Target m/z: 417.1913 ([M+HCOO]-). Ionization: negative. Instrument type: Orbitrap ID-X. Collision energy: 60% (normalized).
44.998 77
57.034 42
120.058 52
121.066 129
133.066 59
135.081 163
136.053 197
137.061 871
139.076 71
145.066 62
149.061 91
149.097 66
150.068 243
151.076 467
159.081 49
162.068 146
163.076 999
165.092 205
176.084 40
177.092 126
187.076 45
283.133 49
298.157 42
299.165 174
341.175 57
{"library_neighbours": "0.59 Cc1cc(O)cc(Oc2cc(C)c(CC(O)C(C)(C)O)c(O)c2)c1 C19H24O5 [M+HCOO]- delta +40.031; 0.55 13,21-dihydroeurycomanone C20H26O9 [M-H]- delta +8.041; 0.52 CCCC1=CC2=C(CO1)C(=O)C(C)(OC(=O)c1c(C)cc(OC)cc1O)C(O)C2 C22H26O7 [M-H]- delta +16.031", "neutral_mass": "372.1937", "candidate_formulas": "C14H32N2O7S (+0.2 ppm), C10H29ClN10OS (-1.1 ppm), C22H28O5 (-1.5 ppm), C18H24F4N4 (-1.6 ppm), C19H29FO6 (-4.6 ppm); 31 CHNOPSFCl formulas within 5 ppm", "formula": "C22H28O5", "class": "Lipids and lipid-like molecules > Steroids and steroid derivatives > Hydroxysteroids", "groups": "ketone; alcohol; steroid-type tetracycle", "smiles": "CC1CC2C3CCC4=CC(=O)C=CC4(C)C3C(=O)CC2(C)C1(O)C(=O)CO", "name": "meprednisone"}
